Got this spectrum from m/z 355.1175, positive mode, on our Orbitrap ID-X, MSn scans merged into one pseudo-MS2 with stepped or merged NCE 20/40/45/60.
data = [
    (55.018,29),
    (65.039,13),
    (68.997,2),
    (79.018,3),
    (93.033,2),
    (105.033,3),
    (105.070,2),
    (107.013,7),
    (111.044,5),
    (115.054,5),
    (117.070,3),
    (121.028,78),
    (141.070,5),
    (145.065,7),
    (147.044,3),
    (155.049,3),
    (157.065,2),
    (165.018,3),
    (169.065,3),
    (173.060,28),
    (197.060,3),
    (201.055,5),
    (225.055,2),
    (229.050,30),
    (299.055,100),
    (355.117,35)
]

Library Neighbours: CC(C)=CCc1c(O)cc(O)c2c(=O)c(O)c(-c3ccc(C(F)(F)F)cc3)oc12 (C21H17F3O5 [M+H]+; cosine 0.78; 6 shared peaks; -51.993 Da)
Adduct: [M+H-H2O]+
Formula: C20H20O7
Class: Flavones
Smiles: CC(C)(O)CCc1c(O)cc(O)c2c(=O)c(O)c(-c3ccc(O)cc3)oc12
Name: Noricaritin
Main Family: Fabaceae
